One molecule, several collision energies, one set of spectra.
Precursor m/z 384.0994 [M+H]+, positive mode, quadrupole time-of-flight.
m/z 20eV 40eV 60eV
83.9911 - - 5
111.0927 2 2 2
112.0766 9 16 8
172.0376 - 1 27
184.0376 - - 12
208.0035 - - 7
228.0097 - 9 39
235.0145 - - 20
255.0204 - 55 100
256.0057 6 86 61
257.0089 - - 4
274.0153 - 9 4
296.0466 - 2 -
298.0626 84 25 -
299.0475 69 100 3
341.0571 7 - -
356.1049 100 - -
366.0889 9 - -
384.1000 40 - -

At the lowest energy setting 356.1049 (C16H17F3N3OS+) is the base peak; at the highest, 255.0204 (C11H6F3N2S+) is.
1. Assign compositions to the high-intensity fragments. 356.1049 C16H17F3N3OS+; 299.0475 C13H10F3N2OS+; 298.0626 C13H11F3N3S+; 256.0057 C11H5F3NOS+; 255.0204 C11H6F3N2S+; 228.0097 C10H5F3NS+; 112.0766 C6H10NO+
2. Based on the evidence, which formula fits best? C17H16F3N3O2S
3. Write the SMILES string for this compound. CC1(C)C(=O)NCCN1C(=O)c1csc(-c2cccc(C(F)(F)F)c2)n1
4. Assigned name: 3,3-dimethyl-4-{2-[3-(trifluoromethyl)phenyl]-1,3-thiazole-4-carbonyl}piperazin-2-one
